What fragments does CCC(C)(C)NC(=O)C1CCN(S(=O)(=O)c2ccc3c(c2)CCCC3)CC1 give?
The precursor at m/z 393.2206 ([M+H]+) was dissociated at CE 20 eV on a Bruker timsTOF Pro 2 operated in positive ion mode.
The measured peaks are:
| m/z | abundance |
| :--- | :--- |
| 323.143 | 100 |
| 306.117 | 98 |
| 393.222 | 82 |
| 278.122 | 28 |
| 325.142 | 8 |
| 308.114 | 8 |
| 224.074 | 3 |
| 280.119 | 2 |
CCS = 196.3
